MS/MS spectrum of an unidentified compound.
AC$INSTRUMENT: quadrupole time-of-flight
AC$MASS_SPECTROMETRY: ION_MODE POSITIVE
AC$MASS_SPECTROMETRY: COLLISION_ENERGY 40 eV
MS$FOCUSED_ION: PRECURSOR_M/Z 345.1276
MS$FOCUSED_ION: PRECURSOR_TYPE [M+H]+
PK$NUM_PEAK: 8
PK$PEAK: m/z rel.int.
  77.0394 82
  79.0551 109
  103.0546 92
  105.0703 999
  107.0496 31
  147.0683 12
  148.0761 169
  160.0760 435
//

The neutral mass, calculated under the [M+H]+ assumption, is 345.1276 - 1.0073 = 344.1203 Da.
Of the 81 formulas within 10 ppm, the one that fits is C18H20N2O3S (+2.5 ppm, RDBE 10).
Assign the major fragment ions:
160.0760 C10H10NO+, loss of C8H11NO2S
148.0761 C9H10NO+, loss of C9H11NO2S
105.0703 C8H9+, loss of C10H12N2O3S
103.0546 C8H7+, loss of C10H14N2O3S
79.0551 C6H7+, loss of C12H14N2O3S
77.0394 C6H5+, loss of C12H16N2O3S; phenyl
Interpreted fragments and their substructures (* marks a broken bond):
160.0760 *CCc1nc2c(C)cccc2o1
148.0761 *Cc1nc2c(C)cccc2o1
105.0703 *CCc1ccccc1
103.0546 *CCc1ccccc1
Compound: Cc1cccc2oc(CCNS(=O)(=O)CCc3ccccc3)nc12; Formula: C18H20N2O3S
